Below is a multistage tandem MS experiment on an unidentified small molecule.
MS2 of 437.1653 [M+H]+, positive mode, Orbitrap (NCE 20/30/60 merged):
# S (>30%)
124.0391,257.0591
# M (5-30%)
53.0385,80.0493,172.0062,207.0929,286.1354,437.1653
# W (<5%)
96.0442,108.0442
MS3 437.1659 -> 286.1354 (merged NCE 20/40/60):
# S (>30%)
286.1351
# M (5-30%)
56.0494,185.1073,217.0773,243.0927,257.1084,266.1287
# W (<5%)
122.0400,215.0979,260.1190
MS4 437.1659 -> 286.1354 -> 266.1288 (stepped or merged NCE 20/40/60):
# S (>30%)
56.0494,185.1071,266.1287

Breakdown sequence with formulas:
C20H26FN4O4S+ -(C4H9NO3S)-> C16H17FN3O+ -(FH)-> C16H16N3O+
{"formula": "C20H25FN4O4S", "smiles": "Cn1cc(S(=O)(=O)N2CCOCC2)cc1C(=O)N1CCN(c2ccc(F)cc2)CC1", "name": "4-({5-[4-(4-FLUOROPHENYL)PIPERAZINE-1-CARBONYL]-1-METHYL-1H-PYRROL-3-YL}SULFONYL)MORPHOLINE"}
